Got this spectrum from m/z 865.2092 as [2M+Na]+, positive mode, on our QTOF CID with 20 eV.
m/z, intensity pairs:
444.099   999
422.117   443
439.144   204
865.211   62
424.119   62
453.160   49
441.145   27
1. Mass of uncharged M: 421.1096
2. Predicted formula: C22H19N3O4S
3. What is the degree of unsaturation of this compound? 15
